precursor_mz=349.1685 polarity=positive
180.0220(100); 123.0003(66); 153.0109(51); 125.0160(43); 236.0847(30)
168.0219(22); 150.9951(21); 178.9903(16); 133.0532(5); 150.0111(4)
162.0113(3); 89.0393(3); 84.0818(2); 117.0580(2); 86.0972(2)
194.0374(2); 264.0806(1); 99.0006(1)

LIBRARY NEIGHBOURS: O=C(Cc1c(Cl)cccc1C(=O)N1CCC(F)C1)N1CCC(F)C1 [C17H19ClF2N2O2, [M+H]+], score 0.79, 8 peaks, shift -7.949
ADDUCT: [M+H]+
CANDIDATE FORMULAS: C11H27Cl2FN6O (+1.4 ppm), C19H25ClN2O2 (+2.2 ppm), C18H25N2O3P (+2.7 ppm), C13H20N10S (+5.5 ppm); 59 CHNOPSFCl formulas within 10 ppm
FORMULA: C19H25ClN2O2
FRAGMENTS: 236.0847 C13H15ClNO+; 180.0220 C9H7ClNO+; 178.9903 C9H4ClO2+; 168.0219 C8H7ClNO+; 153.0109 C8H6ClO+; 150.9951 C8H4ClO+; 125.0160 C7H6Cl+; 123.0003 C7H4Cl+
SMILES: O=C(Cc1c(Cl)cccc1C(=O)N1CCCCC1)N1CCCCC1
INSTRUMENT: Bruker timsTOF Pro 2
COLLISION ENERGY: 60 eV
CCS: 181.1
